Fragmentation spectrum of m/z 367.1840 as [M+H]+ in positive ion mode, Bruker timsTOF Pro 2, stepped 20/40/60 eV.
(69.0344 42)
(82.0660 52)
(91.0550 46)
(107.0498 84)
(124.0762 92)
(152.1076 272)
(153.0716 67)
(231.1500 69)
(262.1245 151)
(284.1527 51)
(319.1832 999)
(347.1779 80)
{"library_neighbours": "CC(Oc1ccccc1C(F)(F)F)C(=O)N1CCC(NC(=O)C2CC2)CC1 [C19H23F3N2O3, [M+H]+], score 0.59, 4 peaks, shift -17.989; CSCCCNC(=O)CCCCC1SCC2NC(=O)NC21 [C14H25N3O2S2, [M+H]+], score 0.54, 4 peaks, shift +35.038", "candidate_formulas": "C20H28FO3P (+1.9 ppm), C11H23FN8O5 (-2.2 ppm), C13H26F4N2O5 (-2.9 ppm), C19H24F2N2O3 (+3.3 ppm), C24H24F2O (-7.6 ppm); 59 CHNOPSFCl formulas within 10 ppm", "formula": "C19H24F2N2O3", "precursor_ion": "C19H25F2N2O3+", "smiles": "CCOc1ccccc1C(F)(F)C(=O)N1CCC(NC(=O)C2CC2)CC1"}
